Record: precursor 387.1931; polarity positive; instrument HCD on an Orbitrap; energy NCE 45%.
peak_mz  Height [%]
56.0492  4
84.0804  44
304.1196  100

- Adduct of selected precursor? [M+H]+
- Formulas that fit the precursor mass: C18H33ClF2O2S (+0.1 ppm), C20H31ClO5 (-0.5 ppm), C22H22N6O (+0.8 ppm), C13H28ClFN6O4 (+3.5 ppm), C16H32F2N2O2S2 (-3.9 ppm); 43 CHNOPSFCl formulas within 5 ppm
- Formula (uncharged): C22H22N6O
- Main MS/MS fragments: 304.1196 C17H14N5O+; 84.0804 C5H10N+; 56.0492 C3H6N+
- What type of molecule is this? Benzene and substituted derivatives / Diphenylethers
- Best-matching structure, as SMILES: Nc1ncnc2c1c(-c1ccc(Oc3ccccc3)cc1)nn2C1CCCNC1
- What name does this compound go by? Btk inhibitor 1
